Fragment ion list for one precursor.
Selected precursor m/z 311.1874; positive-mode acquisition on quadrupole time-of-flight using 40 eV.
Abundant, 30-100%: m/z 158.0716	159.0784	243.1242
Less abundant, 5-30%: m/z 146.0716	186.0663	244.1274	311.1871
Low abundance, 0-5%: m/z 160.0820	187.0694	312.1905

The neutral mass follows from [M+H]+ as 311.1874 - 1.0073 = 310.1801 Da.
Searched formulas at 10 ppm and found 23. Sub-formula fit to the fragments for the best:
C18H22N4O +2.5 ppm, 91%
C16H27N2O2P -2.9 ppm, 78%
C17H27ClN2O -3.4 ppm, 78%
C8H20F2N10O +3.7 ppm, 90%
C11H19FN10 +7.4 ppm, 91%
Although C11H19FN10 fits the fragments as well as C18H22N4O does, the formula is C18H22N4O (+2.5 ppm, RDBE 10).
Consistent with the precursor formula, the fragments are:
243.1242 C13H15N4O+, loss of C5H8
186.0663 C10H8N3O+, loss of C8H15N
158.0716 C9H8N3+, loss of C9H15NO
146.0716 C8H8N3+, loss of C10H15NO
Fragment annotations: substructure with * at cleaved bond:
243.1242 *N(C(=O)Cn1nccc1-c1ccncc1)C1CC1
186.0663 *C(=O)Cn1nccc1-c1ccncc1
158.0716 *Cn1nccc1-c1ccncc1
146.0716 *n1nccc1-c1ccncc1
Spectrum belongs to N-cyclopropyl-N-(1-cyclopropylethyl)-2-[5-(pyridin-4-yl)-1H-pyrazol-1-yl]acetamide (C18H22N4O); structure given as CC(C1CC1)N(C(=O)Cn1nccc1-c1ccncc1)C1CC1.
